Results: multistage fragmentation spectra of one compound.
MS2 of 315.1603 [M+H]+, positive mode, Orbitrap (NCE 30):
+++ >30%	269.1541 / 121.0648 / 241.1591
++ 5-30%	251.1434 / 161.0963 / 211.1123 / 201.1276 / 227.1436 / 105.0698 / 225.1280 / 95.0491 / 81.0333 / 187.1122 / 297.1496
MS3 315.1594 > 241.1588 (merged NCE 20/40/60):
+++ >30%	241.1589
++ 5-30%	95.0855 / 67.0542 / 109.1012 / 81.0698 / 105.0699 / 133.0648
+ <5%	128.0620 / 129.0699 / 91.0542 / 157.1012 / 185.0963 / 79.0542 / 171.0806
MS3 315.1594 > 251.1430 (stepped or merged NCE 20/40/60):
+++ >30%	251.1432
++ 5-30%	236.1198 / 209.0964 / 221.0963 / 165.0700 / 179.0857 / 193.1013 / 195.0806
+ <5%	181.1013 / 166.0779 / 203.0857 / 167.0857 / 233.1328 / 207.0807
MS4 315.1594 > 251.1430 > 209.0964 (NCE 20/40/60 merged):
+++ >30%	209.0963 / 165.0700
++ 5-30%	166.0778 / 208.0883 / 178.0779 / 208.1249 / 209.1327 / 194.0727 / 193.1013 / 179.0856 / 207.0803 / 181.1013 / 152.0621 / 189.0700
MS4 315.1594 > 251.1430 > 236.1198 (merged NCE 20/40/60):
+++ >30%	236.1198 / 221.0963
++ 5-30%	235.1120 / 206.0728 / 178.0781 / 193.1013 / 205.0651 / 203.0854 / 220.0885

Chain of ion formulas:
C19H23O4+ -(C2H2O3)-> C17H21O+
C19H23O4+ -(CH4O3)-> C18H19O+ -(C3H6)-> C15H13O+
C19H23O4+ -(CH4O3)-> C18H19O+ -(CH3)-> C17H16O+
FORMULA	C19H22O4
CLASS	Prenol lipids / Diterpenoids
SMILES	CC1=CC(=O)CC2C1CCC(C)C21COC(c2ccoc2)C1=O
NAME	cis-Dehydrocrotonin
